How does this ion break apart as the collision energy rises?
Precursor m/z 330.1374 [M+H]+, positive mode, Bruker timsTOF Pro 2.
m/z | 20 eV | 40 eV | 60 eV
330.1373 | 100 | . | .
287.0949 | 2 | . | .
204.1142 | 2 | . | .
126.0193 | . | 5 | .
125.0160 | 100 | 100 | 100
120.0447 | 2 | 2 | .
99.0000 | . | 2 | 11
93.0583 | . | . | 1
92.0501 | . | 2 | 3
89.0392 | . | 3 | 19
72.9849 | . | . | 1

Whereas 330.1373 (C18H21ClN3O+) is the most intense fragment under gentle conditions, 125.0160 (C7H6Cl+) prevails under harsh ones.
Question: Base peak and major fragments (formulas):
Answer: 125.0160 C7H6Cl+, 89.0392 C7H5+
Question: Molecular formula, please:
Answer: C18H20ClN3O
Question: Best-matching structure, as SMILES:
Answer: Cc1cnccc1C(=O)N1CCN(Cc2ccc(Cl)cc2)CC1
